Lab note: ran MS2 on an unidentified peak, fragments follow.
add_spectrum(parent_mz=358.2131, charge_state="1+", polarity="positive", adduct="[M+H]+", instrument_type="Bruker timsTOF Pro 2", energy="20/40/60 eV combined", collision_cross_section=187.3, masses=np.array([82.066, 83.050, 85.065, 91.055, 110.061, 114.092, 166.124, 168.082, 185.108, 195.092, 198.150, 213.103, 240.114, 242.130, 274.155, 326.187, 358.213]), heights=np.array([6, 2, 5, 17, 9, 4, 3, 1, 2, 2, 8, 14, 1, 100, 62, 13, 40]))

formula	C20H27N3O3
smiles	CCC(C)C(=O)N1CCC(OC)(c2nc(Cc3ccccc3)no2)CC1
